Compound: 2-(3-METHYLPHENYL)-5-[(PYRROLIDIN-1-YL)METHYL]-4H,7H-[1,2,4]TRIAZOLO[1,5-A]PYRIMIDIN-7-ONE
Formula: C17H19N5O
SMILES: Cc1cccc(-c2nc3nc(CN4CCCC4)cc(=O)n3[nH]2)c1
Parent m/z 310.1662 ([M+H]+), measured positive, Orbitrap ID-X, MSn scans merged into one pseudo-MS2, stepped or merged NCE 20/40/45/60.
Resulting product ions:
# mz,int
310.166,100.0
239.093,25.6
213.114,55.0
211.098,35.1
175.098,7.4
136.076,11.6
118.065,8.0
108.081,50.5
96.056,8.5
91.054,11.5
84.081,14.7
80.049,15.5
